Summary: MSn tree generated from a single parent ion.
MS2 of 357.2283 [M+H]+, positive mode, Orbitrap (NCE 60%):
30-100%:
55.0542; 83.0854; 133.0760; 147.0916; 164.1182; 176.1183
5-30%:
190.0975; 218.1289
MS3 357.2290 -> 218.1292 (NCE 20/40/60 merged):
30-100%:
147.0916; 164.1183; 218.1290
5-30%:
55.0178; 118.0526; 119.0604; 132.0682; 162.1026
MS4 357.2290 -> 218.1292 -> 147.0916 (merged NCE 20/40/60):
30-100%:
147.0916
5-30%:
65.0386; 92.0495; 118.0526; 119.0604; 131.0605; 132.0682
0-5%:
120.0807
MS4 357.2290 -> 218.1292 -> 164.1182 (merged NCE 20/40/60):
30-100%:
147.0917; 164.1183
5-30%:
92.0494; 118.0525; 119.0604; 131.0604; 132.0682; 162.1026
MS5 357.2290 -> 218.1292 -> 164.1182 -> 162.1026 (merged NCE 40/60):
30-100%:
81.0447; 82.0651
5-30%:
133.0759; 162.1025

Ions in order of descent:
C20H29N4O2+ -(C8H13NO)-> C12H16N3O+ -(C3H5NO)-> C9H11N2+
C20H29N4O2+ -(C8H13NO)-> C12H16N3O+ -(C3H2O)-> C9H14N3+ -(H2)-> C9H12N3+
Molecular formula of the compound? C20H28N4O2
What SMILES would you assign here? O=C(C1CCCCC1)N1CC(C(=O)N2CCC(c3ccncn3)CC2)C1
